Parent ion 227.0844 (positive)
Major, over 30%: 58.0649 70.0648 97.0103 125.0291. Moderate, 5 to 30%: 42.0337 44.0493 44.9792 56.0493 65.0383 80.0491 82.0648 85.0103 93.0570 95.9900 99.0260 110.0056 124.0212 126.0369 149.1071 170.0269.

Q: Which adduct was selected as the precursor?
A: [M+H]+
Q: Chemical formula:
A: C10H14N2O2S
Q: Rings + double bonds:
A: 5
Q: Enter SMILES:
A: CN1CCN(c2ccc(C(=O)O)s2)CC1
Q: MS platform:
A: Orbitrap ID-X
Q: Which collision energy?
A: 60% (normalized)
